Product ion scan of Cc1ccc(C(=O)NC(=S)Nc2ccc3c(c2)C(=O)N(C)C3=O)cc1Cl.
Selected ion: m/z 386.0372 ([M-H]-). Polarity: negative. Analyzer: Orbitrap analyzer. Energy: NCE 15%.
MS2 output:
abundant (> 30 %): 168.0208
less abundant (5–30 %): 57.9750, 175.0500, 327.0521
low abundance (≤ 5 %): 41.9980 [CNO-], 200.0451
